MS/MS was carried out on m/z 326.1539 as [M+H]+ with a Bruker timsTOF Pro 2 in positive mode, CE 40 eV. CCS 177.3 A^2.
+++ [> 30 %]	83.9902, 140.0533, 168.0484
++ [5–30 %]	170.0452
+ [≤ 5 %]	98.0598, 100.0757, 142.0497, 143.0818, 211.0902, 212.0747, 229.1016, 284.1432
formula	C15H23N3O3S
smiles	CC(=O)NCC1CN(C(=O)c2cnc(C(C)(C)C)s2)CCO1
